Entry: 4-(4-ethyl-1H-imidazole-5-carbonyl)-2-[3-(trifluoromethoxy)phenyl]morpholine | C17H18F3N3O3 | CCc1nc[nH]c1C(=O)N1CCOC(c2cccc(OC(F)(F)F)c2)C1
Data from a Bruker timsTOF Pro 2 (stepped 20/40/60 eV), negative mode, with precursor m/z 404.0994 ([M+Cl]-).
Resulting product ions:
[368.123,100] <C17H17F3N3O3->;[84.992,20] <CF3O->;[324.094,16];[203.034,15] <C9H6F3O2->;[164.085,12];[80.037,11];[246.077,8] <C11H11F3NO2->;[182.093,7] <C8H12N3O2->;[139.052,7];[95.062,6] <C5H7N2->
CCS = 280.5
